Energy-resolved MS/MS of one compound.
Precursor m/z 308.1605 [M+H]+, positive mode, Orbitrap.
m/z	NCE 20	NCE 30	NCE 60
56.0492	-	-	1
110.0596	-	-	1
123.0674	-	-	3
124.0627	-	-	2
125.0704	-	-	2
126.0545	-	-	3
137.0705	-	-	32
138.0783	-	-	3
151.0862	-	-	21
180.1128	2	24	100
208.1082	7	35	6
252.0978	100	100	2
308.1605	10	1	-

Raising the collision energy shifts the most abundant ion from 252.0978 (C11H14N3O4+) to 180.1128 (C9H14N3O+).
Q: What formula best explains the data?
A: C15H21N3O4
Q: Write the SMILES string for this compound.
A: COc1cc(N2CCN(C(=O)OC(C)(C)C)CC2=O)ccn1
